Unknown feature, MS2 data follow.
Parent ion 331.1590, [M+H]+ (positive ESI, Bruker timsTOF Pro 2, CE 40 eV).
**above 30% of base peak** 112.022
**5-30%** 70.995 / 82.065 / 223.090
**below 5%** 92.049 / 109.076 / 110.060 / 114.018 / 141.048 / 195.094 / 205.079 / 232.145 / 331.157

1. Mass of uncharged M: 330.1514
2. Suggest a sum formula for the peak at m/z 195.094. C10H15N2S+
3. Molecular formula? C17H22N4OS
4. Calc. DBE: 9
5. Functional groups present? amide, tertiary amine, pyridine, piperidine, thiazole
6. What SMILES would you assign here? C1(C(=O)NCc2cccnc2)CCN(Cc2csc(C)n2)CC1
